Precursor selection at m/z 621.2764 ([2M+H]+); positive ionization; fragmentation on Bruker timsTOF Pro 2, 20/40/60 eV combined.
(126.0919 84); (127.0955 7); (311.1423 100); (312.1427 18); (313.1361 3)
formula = C15H22N2O3S
precursor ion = C30H45N4O6S2+
groups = lactam, sulfone, aniline nitrogen, benzene ring
name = 1-(2-{[4-(ethanesulfonyl)phenyl]amino}propyl)pyrrolidin-2-one
smiles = CCS(=O)(=O)c1ccc(NC(C)CN2CCCC2=O)cc1
